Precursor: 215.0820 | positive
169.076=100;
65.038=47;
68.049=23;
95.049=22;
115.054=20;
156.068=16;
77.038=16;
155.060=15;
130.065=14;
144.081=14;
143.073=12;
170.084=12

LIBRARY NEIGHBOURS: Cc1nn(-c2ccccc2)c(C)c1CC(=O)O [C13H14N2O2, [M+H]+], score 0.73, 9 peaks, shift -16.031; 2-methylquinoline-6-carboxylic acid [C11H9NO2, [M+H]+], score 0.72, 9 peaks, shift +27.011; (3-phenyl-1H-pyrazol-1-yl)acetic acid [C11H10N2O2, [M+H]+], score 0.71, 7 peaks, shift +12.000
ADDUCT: [M+H]+
FORMULA: C12H10N2O2
FRAGMENTS: 169.076 C11H9N2+, 156.068 C10H8N2+, 155.060 C10H7N2+, 95.049 C6H7O+, 77.038 C6H5+
SMILES: Cc1ccc(-c2ccc(C(=O)O)cc2)nn1
NAME: 4-(6-METHYLPYRIDAZIN-3-YL)BENZOIC ACID
INSTRUMENT: Orbitrap ID-X
COLLISION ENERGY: 60% (normalized)
